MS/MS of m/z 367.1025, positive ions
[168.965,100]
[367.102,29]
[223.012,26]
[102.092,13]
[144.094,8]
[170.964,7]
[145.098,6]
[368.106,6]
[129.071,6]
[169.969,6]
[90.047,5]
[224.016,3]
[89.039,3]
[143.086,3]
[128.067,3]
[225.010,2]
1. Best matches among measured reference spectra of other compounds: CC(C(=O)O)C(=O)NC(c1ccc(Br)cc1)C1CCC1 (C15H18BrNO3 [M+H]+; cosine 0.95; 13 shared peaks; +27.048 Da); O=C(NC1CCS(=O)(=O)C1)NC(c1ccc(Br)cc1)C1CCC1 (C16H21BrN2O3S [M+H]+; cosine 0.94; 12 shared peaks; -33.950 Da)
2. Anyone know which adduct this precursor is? [M+H]+
3. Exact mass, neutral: 366.0943
4. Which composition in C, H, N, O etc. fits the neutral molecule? C17H23BrN2O2
5. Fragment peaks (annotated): 223.012 C11H12Br+, 168.965 C7H6Br+, 145.098 C6H13N2O2+, 144.094 C11H12+, 102.092 C5H12NO+
6. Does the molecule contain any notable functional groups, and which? urea; benzene ring; morpholine; aryl bromide
7. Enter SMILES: CC1COCCN1C(=O)NC(c1ccc(Br)cc1)C1CCC1
8. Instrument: Bruker timsTOF Pro 2
9. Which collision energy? 20/40/60 eV combined
10. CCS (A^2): 180.9
